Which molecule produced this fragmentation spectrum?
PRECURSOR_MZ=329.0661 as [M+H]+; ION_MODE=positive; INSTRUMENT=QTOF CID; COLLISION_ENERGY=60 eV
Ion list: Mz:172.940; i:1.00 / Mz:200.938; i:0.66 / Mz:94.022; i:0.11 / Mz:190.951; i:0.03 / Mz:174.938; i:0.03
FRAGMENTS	172.940 C6H3BrF+; 94.022 C6H3F+
FORMULA	C14H18BrFN2O
GROUPS	amide; primary amine; benzene ring; piperidine; aryl fluoride; aryl bromide
SMILES	CC(N)C1CCCN(C(=O)c2cc(F)cc(Br)c2)C1
